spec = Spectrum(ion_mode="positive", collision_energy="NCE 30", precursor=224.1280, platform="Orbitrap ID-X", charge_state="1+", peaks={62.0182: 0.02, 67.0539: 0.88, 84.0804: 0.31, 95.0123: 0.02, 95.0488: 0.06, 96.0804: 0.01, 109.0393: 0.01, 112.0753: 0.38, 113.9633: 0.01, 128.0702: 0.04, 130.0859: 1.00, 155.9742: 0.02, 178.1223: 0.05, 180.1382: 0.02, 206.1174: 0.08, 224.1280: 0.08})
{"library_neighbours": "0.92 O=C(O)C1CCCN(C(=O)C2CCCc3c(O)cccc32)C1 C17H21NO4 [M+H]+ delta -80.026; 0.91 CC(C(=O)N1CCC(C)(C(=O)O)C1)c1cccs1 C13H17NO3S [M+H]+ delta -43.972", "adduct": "[M+H]+", "formula": "C12H17NO3", "fragments": "130.0859 C6H12NO2+; 112.0753 C6H10NO+; 67.0539 C5H7+", "smiles": "O=C(O)C1CCCN(C(=O)C2CC=CC2)C1", "name": "1-(cyclopent-3-ene-1-carbonyl)piperidine-3-carboxylic acid"}
